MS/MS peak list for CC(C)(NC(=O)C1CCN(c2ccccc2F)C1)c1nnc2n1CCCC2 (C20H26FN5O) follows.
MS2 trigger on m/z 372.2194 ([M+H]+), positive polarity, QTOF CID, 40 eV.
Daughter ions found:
124.088 = 100 | 164.119 = 60 | 164.088 = 39 | 192.083 = 13 | 181.146 = 9 | 162.072 = 3 | 249.140 = 2 | 122.040 = 2
